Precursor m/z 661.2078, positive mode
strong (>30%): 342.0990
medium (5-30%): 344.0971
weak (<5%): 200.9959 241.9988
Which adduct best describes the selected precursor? [2M+Na]+. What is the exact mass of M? 319.1088. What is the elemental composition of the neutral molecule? C16H18ClN3O2. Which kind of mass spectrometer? Bruker timsTOF Pro 2. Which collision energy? 20/40/60 eV combined. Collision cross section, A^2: 255.2.
